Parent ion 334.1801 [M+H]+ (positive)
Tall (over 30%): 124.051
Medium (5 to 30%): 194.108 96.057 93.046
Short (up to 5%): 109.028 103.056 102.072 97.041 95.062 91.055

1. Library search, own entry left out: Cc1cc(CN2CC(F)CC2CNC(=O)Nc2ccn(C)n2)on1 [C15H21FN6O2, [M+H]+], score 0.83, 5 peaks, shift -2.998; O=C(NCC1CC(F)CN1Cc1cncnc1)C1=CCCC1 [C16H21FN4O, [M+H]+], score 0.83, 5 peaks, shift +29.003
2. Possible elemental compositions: C9H22F3N7O3 (-2.4 ppm), C15H20FN7O (+4.5 ppm), C15H28FN3S2 (+5.9 ppm); 32 CHNOPSFCl formulas within 10 ppm
3. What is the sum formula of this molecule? C15H20FN7O
4. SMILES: Cn1ccc(NC(=O)NCC2CC(F)CN2Cc2cncnc2)n1
5. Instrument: Bruker timsTOF Pro 2
6. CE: 60 eV
7. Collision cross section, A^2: 176.8
